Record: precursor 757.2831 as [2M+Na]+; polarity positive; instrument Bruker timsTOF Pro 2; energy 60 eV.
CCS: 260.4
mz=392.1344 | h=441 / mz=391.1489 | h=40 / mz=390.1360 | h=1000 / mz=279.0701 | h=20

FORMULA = C18H23ClFN3O2
RDBE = 8
